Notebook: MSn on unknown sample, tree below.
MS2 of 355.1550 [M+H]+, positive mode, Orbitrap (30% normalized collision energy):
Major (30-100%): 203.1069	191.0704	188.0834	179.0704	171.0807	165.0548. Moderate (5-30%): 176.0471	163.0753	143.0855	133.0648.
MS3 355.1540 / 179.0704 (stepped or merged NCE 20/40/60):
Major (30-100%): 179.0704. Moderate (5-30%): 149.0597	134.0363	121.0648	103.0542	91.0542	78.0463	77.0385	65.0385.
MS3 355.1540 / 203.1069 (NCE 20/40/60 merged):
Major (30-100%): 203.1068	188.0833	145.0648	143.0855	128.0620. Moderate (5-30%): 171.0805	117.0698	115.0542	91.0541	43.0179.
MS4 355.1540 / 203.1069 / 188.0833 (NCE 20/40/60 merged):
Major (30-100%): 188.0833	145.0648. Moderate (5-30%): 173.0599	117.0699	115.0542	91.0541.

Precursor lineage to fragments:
C21H23O5+, minus C11H12O2 gives C10H11O3+
C21H23O5+, minus C8H8O3 gives C13H15O2+, minus CH3 gives C12H12O2+
{"formula": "C21H22O5", "smiles": "CC=Cc1cc(OC)c2c(c1)C(C)C(c1cc(OC)c3c(c1)OCO3)O2"}
